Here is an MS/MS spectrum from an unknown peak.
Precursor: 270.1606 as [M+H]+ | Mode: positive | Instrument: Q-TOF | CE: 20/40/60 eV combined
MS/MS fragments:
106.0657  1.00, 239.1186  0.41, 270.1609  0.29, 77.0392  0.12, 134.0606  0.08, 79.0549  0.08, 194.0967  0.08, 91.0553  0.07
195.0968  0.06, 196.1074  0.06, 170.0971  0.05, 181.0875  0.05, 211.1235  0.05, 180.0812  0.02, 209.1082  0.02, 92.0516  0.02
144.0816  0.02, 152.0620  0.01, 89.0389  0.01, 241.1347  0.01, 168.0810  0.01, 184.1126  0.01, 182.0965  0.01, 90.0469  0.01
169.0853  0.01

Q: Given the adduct [M+H]+, what is the neutral mass? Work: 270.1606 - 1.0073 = 269.1533 Da.
Note: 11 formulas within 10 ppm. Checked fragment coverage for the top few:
C16H19N3O +1.9 ppm, 88%
C13H20FN3O2 -2.3 ppm, 85%
C9H16FN9 +7.6 ppm, 66%
In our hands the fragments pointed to C16H19N3O: +1.9 ppm, RDBE 9.
Going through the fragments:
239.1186 C15H15N2O+, loss of methylamine (CH5N)
134.0606 C8H8NO+, loss of C8H12N2
106.0657 C7H8N+, loss of C9H12N2O
79.0549 C6H7+, loss of C10H13N3O
77.0392 C6H5+, loss of C10H15N3O; phenyl
Match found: C16H19N3O / CNCc1cccc(NC(=O)Cc2ccc(C)nc2)c1
